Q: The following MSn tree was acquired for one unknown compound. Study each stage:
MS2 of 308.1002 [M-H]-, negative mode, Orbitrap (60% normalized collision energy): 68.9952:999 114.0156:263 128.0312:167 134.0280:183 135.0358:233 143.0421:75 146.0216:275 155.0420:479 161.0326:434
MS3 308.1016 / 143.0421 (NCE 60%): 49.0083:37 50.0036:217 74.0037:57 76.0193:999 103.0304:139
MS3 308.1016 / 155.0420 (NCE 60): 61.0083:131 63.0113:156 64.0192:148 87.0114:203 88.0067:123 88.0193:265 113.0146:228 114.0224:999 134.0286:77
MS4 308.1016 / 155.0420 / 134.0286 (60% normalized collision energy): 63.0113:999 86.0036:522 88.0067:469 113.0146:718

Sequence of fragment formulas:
C15H13F3N3O-, minus C9H8FNO gives C6H5F2N2-
C15H13F3N3O-, minus C8H8FNO gives C7H5F2N2-, minus FH2 gives C7H3FN2-
{"formula": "C15H14F3N3O", "smiles": "O=C(CNc1ccc(C(F)(F)F)cn1)NCc1ccccc1"}
